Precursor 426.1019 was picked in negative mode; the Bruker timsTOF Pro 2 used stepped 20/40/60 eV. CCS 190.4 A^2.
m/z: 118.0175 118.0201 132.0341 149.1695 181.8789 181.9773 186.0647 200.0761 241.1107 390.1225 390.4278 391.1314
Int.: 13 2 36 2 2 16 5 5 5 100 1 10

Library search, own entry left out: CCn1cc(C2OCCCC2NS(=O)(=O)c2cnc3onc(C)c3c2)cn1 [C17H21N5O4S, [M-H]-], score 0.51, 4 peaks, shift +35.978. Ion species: [M+Cl]-. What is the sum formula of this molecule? C17H21N5O4S. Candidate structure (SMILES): CCc1noc2ncc(S(=O)(=O)NC3CCCOC3c3cnn(C)c3)cc12. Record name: 3-ethyl-N-[(2R,3S)-2-(1-methyl-1H-pyrazol-4-yl)oxan-3-yl]-[1,2]oxazolo[5,4-b]pyridine-5-sulfonamide.
